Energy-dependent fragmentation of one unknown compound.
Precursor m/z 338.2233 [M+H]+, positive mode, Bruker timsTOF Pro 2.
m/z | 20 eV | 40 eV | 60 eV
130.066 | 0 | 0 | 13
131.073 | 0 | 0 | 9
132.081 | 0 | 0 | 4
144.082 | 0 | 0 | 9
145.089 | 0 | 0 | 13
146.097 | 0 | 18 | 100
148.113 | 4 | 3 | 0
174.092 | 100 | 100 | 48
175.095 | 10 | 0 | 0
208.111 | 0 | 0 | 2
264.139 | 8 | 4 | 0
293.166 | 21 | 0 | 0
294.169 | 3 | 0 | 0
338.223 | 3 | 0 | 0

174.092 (C11H12NO+) dominates at low energy and 146.097 (C10H12N+) at high energy.
fragments: 293.166 C19H21N2O+; 174.092 C11H12NO+; 146.097 C10H12N+; 145.089 C10H11N+; 130.066 C9H8N+
formula: C21H27N3O
smiles: N(Cc1ccc2c(c1)CCC(=O)N2C)CC(c1ccccc1)N(C)C
